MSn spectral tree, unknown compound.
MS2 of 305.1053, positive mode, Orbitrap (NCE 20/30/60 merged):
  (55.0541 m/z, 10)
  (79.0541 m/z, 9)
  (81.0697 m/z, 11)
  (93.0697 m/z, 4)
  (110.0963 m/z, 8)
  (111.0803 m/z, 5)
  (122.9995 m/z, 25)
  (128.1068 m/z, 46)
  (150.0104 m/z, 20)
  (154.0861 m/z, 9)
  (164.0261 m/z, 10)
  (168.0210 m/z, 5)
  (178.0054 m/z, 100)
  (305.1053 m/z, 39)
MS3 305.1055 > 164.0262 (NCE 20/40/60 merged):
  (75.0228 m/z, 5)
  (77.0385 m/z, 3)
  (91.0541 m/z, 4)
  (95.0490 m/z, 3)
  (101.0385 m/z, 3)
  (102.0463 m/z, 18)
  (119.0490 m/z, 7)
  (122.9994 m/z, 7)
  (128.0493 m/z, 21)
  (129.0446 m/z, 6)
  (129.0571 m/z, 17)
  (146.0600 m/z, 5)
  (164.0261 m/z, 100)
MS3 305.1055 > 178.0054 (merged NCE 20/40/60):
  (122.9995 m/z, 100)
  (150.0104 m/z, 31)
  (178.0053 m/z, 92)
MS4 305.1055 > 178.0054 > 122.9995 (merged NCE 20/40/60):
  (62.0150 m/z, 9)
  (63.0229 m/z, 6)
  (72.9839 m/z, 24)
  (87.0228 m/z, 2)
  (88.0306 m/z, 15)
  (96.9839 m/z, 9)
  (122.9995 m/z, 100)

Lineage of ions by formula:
C16H18ClN2O2+ -(C7H13NO)-> C9H5ClNO+ -(C2HNO)-> C7H4Cl+
- Which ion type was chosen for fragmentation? [M+H]+
- What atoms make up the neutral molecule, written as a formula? C16H17ClN2O2
- Give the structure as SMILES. O=C(c1cc2ccc(Cl)cc2[nH]1)N1CC(C2CCOC2)C1
